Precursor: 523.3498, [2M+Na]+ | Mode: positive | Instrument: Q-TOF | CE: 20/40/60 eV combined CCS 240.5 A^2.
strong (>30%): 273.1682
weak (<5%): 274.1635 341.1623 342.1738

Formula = C13H22N4O
Fragments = 273.1682 C13H22N4NaO+
